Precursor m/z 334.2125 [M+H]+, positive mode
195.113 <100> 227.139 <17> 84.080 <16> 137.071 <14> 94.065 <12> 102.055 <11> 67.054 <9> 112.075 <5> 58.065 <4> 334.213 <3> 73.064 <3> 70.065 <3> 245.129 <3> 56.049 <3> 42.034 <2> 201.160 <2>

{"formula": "C18H27N3O3", "smiles": "COCC(C)NC(=O)C1CCCN(C(=O)Nc2cccc(C)c2)C1", "instrument": "Orbitrap ID-X", "collision_energy": "stepped or merged NCE 20/30/60"}
